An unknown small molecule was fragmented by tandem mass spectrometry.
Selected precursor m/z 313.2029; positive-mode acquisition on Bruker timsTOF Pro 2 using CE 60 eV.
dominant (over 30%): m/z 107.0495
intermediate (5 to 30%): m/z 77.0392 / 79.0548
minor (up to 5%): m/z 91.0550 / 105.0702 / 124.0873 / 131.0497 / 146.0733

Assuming [M+H]+, what neutral mass results? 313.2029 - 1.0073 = 312.1956 Da.
Formula: C18H24N4O, +2.0 ppm, RDBE 9 (one of 20 candidates at 10 ppm).
Product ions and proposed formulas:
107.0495 C7H7O+, loss of C11H18N4
79.0548 C6H7+, loss of C12H18N4O
77.0392 C6H5+, loss of C12H20N4O; phenyl
Candidate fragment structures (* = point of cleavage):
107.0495 *Cc1cccc(O)c1
79.0548 *c1cccc(*)c1
77.0392 *c1cccc(*)c1
Structure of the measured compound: 3-({[(5-cyclopropyl-4-methyl-4H-1,2,4-triazol-3-yl)methyl](cyclopropylmethyl)amino}methyl)phenol, C18H24N4O, c1c(O)cccc1CN(Cc1nnc(C2CC2)n1C)CC1CC1.
